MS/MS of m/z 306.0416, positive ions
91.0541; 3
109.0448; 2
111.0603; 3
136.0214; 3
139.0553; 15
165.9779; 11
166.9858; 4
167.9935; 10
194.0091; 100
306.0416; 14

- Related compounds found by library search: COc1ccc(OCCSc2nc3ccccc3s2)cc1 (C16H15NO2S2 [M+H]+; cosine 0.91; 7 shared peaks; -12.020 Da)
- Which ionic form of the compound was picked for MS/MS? [M+H]+
- What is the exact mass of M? 305.0344
- Best-fit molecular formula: C15H12FNOS2
- Exercise: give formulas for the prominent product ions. 194.0091 C9H8NS2+; 167.9935 C7H6NS2+; 166.9858 C7H5NS2+; 165.9779 C7H4NS2+; 139.0553 C8H8FO+
- Functional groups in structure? thioether; benzene ring; thiazole; aryl fluoride
- In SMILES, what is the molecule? Fc1ccccc1OCCSc1nc2ccccc2s1
- Instrument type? Orbitrap ID-X
- Which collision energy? NCE 30
